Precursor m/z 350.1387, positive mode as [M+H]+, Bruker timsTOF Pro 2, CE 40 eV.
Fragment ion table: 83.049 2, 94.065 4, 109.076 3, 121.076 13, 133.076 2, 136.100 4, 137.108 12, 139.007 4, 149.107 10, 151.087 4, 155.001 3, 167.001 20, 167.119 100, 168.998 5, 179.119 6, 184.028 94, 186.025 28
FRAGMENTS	184.028 C7H7ClN3O+; 179.119 C10H15N2O+; 167.119 C9H15N2O+; 167.001 C7H4ClN2O+; 149.107 C9H13N2+; 139.007 C6H4ClN2+; 137.108 C8H13N2+; 121.076 C7H9N2+
FORMULA	C16H20ClN5O2
SMILES	CCn1nccc1C1OCCC1CNc1ncc(C(N)=O)cc1Cl
NAME	5-chloro-6-({[(2R,3S)-2-(1-ethyl-1H-pyrazol-5-yl)oxolan-3-yl]methyl}amino)pyridine-3-carboxamide
